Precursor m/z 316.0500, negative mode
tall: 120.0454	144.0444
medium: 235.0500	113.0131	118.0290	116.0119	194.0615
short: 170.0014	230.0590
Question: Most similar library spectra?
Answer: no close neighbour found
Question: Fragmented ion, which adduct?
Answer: [M-H]-
Question: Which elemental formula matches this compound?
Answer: C15H12ClN3O3
Question: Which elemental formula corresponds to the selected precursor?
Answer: C15H11ClN3O3-
Question: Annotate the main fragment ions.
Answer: 235.0500 C14H7N2O2-; 194.0615 C13H8NO-; 120.0454 C7H6NO-; 118.0290 C7H4NO-
Question: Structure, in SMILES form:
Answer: NC(=O)c1cccc(C(=O)Nc2ccc(Cl)c(C(N)=O)c2)c1
Question: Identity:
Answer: N1-(3-carbamoyl-4-chlorophenyl)benzene-1,3-dicarboxamide
Question: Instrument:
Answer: Bruker timsTOF Pro 2
Question: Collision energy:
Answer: 60 eV
Question: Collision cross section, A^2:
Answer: 175.8
